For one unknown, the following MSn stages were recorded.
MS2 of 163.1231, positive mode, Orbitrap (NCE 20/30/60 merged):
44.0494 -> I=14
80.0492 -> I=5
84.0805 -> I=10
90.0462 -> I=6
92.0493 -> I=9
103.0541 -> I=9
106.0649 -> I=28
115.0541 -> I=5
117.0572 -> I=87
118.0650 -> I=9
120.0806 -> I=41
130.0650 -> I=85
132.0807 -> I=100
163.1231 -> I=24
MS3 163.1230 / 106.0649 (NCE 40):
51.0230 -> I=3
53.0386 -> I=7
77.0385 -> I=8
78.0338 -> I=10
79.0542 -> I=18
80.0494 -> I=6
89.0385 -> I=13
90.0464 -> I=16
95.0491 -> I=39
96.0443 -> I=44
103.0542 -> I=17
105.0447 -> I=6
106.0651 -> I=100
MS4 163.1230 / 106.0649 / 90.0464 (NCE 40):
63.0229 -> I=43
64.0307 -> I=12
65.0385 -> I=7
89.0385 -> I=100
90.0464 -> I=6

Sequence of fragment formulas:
C10H15N2+, minus C3H7N gives C7H8N+, minus H2N gives C7H6+
ADDUCT: [M+H]+
FORMULA: C10H14N2
SMILES: CNCCC=Cc1cccnc1
NAME: Metanicotine
REPORTED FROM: Duboisia hopwoodii
